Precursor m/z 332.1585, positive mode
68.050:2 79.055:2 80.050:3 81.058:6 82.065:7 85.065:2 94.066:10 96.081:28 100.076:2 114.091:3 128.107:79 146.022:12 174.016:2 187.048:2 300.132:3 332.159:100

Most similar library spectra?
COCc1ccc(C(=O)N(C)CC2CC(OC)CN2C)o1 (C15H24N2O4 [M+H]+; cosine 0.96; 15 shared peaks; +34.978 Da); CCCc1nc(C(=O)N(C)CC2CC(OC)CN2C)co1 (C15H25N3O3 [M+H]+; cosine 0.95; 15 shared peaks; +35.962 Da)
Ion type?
[M+H]+
Candidate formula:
C15H20F3N3O2
Notes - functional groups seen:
amide; methoxy; tertiary amine; pyridine; pyrrolidine; trifluoromethyl
Structure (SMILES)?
COC1CC(CN(C)C(=O)c2ccc(C(F)(F)F)cn2)N(C)C1
Which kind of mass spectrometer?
Bruker timsTOF Pro 2
CE:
stepped 20/40/60 eV
CCS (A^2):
172.3
